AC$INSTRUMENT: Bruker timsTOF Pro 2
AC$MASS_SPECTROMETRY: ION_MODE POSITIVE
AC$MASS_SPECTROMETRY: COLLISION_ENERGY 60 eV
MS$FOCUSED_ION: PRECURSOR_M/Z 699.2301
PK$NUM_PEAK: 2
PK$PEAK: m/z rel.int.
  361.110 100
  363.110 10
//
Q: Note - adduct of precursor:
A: [2M+Na]+
Q: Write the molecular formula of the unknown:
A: C18H18N4OS
Q: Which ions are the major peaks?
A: 361.110 C18H18N4NaOS+
